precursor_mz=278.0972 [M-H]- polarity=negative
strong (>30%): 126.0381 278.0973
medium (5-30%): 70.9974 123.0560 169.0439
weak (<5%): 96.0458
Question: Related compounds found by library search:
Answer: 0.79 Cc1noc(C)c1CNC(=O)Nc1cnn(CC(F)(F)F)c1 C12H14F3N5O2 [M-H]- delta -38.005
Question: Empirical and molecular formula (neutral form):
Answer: C13H17N3O2S
Question: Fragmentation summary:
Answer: 169.0439 C7H9N2OS-, 126.0381 C6H8NS-, 123.0560 C6H7N2O-
Question: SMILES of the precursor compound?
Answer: CCc1nc(C)c(C(=O)NCc2c(C)noc2C)s1
Question: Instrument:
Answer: Bruker timsTOF Pro 2
Question: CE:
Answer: 20 eV
Question: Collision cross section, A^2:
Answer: 169.6
